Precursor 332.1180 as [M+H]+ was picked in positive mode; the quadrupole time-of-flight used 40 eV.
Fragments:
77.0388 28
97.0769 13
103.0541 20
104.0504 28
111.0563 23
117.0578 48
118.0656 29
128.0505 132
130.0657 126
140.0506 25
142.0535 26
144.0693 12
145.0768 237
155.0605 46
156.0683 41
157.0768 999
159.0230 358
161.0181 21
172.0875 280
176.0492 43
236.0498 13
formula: C15H17N5O2S
name: 3,5-dimethyl-N-[(1-phenyl-1H-pyrazol-4-yl)methyl]-1H-pyrazole-4-sulfonamide
smiles: Cc1n[nH]c(C)c1S(=O)(=O)NCc1cnn(-c2ccccc2)c1
